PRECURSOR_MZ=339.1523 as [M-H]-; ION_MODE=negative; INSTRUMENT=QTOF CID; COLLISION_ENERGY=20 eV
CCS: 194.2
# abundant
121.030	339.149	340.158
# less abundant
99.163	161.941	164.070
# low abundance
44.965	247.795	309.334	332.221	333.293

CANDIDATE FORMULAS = C17H22F2N2O3 (-0.8 ppm), C19H26ClFO2 (-2.8 ppm), C13H29N2O4PS (+3.0 ppm), C16H27ClF2O3 (-6.2 ppm), C10H25FN8S2 (-9.4 ppm); 46 CHNOPSFCl formulas within 10 ppm
FORMULA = C17H22F2N2O3
GROUPS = phenol; urea; benzene ring
SMILES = c1(O)ccc2c(c1)OCCN(C(=O)NCC1CCCCC1(F)F)C2
